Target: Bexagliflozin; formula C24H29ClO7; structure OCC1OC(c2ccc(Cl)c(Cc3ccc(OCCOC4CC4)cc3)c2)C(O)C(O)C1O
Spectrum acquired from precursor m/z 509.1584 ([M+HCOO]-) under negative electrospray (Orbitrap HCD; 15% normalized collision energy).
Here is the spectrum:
big peaks [>30%]: m/z 44.9979, 463.1503, 509.1557
mid-size peaks [5-30%]: m/z 385.1193, 445.1406
